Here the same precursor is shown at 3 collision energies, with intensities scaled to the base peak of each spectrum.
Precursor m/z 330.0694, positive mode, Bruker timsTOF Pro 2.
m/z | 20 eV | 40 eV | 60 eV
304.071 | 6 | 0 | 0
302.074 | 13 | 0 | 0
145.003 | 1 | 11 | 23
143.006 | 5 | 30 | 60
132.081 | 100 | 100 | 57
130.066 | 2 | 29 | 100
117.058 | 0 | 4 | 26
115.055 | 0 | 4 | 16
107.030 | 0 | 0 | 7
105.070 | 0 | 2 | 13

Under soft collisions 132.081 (C9H10N+) leads; under hard collisions 130.066 (C9H8N+) leads.
1. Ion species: [M+H-NH3]+
2. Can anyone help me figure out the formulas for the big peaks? 302.074 C17H14ClFNO+, 143.006 C7H5ClF+, 132.081 C9H10N+, 130.066 C9H8N+, 117.058 C8H7N+, 115.055 C9H7+, 105.070 C8H9+
3. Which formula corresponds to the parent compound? C18H16ClFN2O2
4. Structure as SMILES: NC(=O)C1Cc2ccccc2CN1C(=O)Cc1c(F)cccc1Cl
5. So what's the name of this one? 2-[2-(2-chloro-6-fluorophenyl)acetyl]-1,2,3,4-tetrahydroisoquinoline-3-carboxamide
